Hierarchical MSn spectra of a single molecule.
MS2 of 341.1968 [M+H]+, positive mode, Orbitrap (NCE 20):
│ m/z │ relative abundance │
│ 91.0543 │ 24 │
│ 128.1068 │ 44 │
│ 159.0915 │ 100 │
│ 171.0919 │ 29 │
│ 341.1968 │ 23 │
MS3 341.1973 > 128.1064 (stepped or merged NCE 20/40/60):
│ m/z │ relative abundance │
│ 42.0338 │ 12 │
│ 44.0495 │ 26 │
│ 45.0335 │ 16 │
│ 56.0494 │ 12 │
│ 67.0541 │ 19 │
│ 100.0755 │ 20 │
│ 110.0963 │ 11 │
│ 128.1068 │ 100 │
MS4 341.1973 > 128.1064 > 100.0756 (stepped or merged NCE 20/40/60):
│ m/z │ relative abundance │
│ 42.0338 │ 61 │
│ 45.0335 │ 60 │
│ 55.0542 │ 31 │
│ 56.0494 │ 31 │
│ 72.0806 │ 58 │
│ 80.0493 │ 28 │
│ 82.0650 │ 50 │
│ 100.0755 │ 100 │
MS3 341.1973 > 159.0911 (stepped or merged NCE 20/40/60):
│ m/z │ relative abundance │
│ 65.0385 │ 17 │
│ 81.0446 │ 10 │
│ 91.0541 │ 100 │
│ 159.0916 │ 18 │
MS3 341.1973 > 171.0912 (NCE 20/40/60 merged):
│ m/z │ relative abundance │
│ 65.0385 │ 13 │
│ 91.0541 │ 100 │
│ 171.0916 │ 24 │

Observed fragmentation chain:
C19H25N4O2+ -(C12H11N3O)-> C7H14NO+ -(C2H4)-> C5H10NO+
C19H25N4O2+ -(C9H14N2O2)-> C10H11N2+
C19H25N4O2+ -(C8H14N2O2)-> C11H11N2+
Formula: C19H24N4O2
Smiles: O=C(NCc1cnn(Cc2ccccc2)c1)N1CCOCC2(CC2)C1
